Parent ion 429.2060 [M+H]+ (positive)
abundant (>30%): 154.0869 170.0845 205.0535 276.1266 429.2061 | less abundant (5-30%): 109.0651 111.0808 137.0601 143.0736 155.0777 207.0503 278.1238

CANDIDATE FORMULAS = C16H28F4N6OS (+1.4 ppm), C23H29ClN4O2 (+1.9 ppm), C23H31F3O2S (-2.2 ppm), C20H32F4O3S (-4.9 ppm), C25H32O4S (-8.0 ppm); 127 CHNOPSFCl formulas within 10 ppm
FORMULA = C23H29ClN4O2
SMILES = CC1(C)Cc2c(cnn2-c2ccccc2Cl)CN(C(=O)CCC2(C)CCC(=O)N2)C1
INSTRUMENT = Bruker timsTOF Pro 2
COLLISION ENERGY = 20/40/60 eV combined
CCS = 191.8
